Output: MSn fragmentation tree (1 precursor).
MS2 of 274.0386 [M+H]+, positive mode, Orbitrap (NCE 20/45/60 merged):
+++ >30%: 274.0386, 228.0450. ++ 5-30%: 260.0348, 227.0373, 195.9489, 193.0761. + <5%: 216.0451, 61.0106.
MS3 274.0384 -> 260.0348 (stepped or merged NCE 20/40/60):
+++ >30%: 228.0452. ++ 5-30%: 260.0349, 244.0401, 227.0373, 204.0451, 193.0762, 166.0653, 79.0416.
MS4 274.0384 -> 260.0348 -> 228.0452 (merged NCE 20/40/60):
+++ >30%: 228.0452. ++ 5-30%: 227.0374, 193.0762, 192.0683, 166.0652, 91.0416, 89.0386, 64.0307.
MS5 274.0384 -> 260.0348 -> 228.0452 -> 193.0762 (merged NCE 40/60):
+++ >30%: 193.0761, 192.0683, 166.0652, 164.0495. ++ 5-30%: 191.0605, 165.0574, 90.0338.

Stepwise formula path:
C13H9ClN3O2+ -(N)-> C13H9ClN2O2+ -(O2)-> C13H9ClN2+ -(Cl)-> C13H9N2+
Question: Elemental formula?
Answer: C13H8ClN3O2
Question: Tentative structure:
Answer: O=[N+]([O-])c1ccc2nc(-c3ccc(Cl)cc3)[nH]c2c1
